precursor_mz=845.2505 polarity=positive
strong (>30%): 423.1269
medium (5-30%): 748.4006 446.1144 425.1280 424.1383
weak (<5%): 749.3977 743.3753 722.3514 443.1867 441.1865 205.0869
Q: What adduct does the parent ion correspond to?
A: [2M+H]+
Q: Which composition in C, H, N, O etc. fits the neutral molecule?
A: C22H19FN4O2S
Q: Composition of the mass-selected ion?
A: C44H39F2N8O4S2+
Q: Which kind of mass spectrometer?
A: Bruker timsTOF Pro 2
Q: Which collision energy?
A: stepped 20/40/60 eV
Q: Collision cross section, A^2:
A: 267.3
